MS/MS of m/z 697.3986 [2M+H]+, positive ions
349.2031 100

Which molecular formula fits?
C21H24N4O
Which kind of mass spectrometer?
Bruker timsTOF Pro 2
Energy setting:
20 eV
CCS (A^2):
260.1
